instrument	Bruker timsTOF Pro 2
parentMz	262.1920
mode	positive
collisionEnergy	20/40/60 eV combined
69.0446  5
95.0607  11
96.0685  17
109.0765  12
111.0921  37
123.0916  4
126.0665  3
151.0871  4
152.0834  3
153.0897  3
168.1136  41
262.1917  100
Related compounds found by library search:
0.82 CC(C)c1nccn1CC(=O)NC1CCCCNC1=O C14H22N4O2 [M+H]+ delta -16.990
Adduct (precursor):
[M+H]+
What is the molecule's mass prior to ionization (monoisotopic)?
261.1841
Formulas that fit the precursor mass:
C15H23N3O (+2.3 ppm), C13H28NO2P (-4.0 ppm), C14H28ClNO (-4.7 ppm); 5 CHNOPSFCl formulas within 10 ppm
What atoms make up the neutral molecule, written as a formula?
C15H23N3O
State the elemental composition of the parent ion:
C15H24N3O+
Assign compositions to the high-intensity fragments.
168.1136 C8H14N3O+, 151.0871 C8H11N2O+, 123.0916 C7H11N2+, 111.0921 C6H11N2+, 109.0765 C6H9N2+, 96.0685 C5H8N2+, 95.0607 C5H7N2+, 69.0446 C3H5N2+
Please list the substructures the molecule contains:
amide, imidazole
Structure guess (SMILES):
CC(C)c1nccn1CC(=O)NC(C1CC1)C1CC1
